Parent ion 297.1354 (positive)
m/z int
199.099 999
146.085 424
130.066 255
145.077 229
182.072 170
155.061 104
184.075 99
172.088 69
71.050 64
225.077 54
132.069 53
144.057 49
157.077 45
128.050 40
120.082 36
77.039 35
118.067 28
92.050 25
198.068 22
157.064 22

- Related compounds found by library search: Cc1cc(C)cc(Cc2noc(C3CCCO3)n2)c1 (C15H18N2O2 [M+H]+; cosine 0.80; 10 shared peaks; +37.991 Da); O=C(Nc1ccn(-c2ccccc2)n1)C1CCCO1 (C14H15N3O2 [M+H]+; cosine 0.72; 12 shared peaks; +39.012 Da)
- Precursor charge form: [M+H]+
- Candidate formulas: C13H17FN4O3 (-1.2 ppm), C16H16N4O2 (+2.7 ppm), C12H21FO7 (+3.4 ppm), C13H20ClF3N2 (+4.8 ppm), C11H17ClN8 (+5.6 ppm); 29 CHNOPSFCl formulas within 10 ppm
- Which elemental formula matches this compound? C16H16N4O2
- Assign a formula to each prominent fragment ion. 199.099 C11H11N4+; 182.072 C11H8N3+; 155.061 C10H7N2+
- how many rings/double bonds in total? 11
- Propose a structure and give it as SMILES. c1ccccc1-n1nc(C#N)c(C)c1NC(=O)C1CCCO1
- Instrument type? Bruker timsTOF Pro 2
- Energy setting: 40 eV
- CCS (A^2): 170.2
